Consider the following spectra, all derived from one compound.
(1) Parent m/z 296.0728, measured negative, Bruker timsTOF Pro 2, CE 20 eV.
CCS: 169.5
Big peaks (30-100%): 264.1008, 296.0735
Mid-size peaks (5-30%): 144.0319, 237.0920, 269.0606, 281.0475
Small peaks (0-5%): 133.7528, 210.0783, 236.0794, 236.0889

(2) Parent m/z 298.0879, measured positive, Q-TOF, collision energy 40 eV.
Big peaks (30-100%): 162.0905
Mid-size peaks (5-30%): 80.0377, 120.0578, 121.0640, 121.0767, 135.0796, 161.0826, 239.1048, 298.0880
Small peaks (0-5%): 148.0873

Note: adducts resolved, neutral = 297.0801 from 296.0728 as [M-H]-, 297.0806 from 298.0879 as [M+H]+.
1. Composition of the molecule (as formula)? C13H11N7S
2. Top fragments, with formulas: from the [M+H]+ precursor, 162.0905 C8H10N4+, 161.0826 C8H9N4+, 80.0377 C4H4N2+
3. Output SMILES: n1ccnc(Sc2nc3nc(C)c(C)c(C)n3n2)c1C#N
